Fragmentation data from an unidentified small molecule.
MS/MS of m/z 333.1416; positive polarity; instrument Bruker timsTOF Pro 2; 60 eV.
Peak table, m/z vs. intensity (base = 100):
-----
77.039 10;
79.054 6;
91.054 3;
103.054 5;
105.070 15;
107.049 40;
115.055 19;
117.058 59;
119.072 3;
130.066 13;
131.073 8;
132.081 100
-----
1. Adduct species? [M+H]+
2. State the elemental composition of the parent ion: C18H19F2N2O2+
3. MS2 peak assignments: 132.081 C9H10N+; 117.058 C8H7N+; 107.049 C7H7O+
4. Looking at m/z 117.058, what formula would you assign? C8H7N+
5. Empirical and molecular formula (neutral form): C18H18F2N2O2
6. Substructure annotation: amide; aniline nitrogen; benzene ring
7. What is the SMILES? O=C(CN1CCc2ccccc21)NCc1ccc(OC(F)F)cc1
